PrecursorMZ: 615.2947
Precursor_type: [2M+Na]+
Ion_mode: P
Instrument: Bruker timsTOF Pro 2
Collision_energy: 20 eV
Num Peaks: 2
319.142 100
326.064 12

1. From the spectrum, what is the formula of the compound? C18H20N2O2
2. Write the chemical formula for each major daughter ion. 319.142 C18H20N2NaO2+
